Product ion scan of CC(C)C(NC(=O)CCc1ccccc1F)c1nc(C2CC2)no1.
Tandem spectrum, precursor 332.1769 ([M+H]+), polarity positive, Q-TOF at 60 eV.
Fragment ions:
strong (>30%): 103.055 [C8H7+] 109.045 [C7H6F+] 123.061 [C8H8F+] 77.039 [C6H5+]
medium (5-30%): 72.081 [C4H10N+]
weak (<5%): 83.030 102.047 97.045 [C6H6F+]
Collision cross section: 173.1
